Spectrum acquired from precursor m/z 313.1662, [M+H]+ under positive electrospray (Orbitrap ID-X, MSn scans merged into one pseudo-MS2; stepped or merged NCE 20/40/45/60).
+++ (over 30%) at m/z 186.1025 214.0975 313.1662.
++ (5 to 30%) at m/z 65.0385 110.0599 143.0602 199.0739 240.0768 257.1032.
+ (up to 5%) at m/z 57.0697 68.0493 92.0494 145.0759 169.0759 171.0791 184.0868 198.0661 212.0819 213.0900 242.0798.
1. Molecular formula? C17H20N4O2
2. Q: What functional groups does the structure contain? amide, pyridine, pyrimidine
3. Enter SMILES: CCC(C)NC(=O)c1cc2c(=O)n3cccc(C)c3nc2n1C
